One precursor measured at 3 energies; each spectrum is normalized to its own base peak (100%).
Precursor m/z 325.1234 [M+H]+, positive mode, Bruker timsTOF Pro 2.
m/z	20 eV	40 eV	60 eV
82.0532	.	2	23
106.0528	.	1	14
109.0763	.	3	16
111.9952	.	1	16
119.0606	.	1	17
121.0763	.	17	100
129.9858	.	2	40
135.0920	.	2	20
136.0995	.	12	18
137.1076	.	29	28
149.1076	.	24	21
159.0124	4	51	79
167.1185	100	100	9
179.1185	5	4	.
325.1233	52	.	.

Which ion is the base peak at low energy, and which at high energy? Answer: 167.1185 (C9H15N2O+) and 121.0763 (C7H9N2+), respectively.
What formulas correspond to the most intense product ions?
167.1185 C9H15N2O+, 159.0124 C6H5ClFN2+, 149.1076 C9H13N2+, 137.1076 C8H13N2+, 136.0995 C8H12N2+, 135.0920 C8H11N2+, 129.9858 C5H2ClFN+, 121.0763 C7H9N2+
Neutral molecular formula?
C15H18ClFN4O
Inferred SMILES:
CCn1ccnc1C1OCCC1CNc1ncc(Cl)cc1F
